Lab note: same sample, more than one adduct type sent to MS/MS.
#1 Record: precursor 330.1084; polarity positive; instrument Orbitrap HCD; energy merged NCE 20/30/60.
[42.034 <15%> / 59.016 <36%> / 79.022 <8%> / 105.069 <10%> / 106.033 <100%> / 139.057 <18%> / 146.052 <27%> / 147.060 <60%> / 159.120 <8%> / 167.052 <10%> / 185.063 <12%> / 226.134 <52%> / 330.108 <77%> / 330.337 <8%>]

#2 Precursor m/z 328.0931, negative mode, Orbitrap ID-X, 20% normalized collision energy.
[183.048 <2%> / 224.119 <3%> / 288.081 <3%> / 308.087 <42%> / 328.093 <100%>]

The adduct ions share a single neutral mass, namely 329.1011 from 330.1084 as [M+H]+; 329.1004 from 328.0931 as [M-H]-.
Q: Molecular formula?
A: C14H17F2N3O2S
Q: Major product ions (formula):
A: from the [M-H]- precursor, 308.087 C14H15FN3O2S-
Q: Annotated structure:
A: Cc1cc(C)c(S(=O)(=O)Nc2c(C(F)F)n[nH]c2C)c(C)c1
